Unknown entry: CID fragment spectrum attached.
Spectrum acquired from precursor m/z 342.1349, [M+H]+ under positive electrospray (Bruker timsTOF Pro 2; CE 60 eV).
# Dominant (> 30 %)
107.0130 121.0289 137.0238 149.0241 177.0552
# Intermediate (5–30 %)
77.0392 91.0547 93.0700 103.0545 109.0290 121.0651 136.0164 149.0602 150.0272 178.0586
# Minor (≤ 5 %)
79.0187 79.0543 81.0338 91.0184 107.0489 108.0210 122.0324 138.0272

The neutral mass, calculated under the [M+H]+ assumption, is 342.1349 - 1.0073 = 341.1276 Da.
With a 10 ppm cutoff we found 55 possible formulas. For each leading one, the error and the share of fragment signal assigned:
C19H19NO5 +3.8 ppm, 96%
C14H17F2N5O3 -6.8 ppm, 98%
C13H20N5O4P +6.8 ppm, 97%
Candidate C19H19NO5 preferred (+3.8 ppm, RDBE 11); candidates such as C14H17F2N5O3 achieve the same coverage only with more heteroatom kinds.
The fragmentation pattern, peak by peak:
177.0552 C10H9O3+, loss of C9H11NO2
149.0241 C8H5O3+, loss of C11H15NO2
137.0238 C7H5O3+, loss of C12H15NO2
121.0289 C7H5O2+, loss of C12H15NO3
107.0130 C6H3O2+, loss of C13H17NO3
Possible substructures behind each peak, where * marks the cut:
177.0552 *C(=O)c1ccc2c(c1)OCCCO2
Final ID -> O=C(NCC(C(=O)O)c1ccccc1)c1ccc2c(c1)OCCCO2 | C19H19NO5
